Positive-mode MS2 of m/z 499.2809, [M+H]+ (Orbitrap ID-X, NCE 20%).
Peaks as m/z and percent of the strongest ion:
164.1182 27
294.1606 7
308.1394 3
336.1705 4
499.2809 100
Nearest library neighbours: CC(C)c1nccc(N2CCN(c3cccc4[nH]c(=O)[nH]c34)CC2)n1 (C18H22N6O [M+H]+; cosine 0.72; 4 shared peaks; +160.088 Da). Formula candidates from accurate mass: C24H35ClN10 (+0.3 ppm), C27H44FO3PS (+0.7 ppm), C29H34N6O2 (-1.4 ppm), C23H40Cl2N8 (-3.4 ppm); 80 CHNOPSFCl formulas within 5 ppm. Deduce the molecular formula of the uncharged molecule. C29H34N6O2. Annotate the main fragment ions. 336.1705 C20H22N3O2+, 294.1606 C18H20N3O+, 164.1182 C9H14N3+. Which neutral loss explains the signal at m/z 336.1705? C9H13N3. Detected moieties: amide; benzene ring; pyridine; piperazine; pyrazole. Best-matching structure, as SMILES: CCOc1nc2c(c(C)nn2-c2cccc(C)c2)c(C)c1CCC(=O)N1CCN(c2ccccn2)CC1.
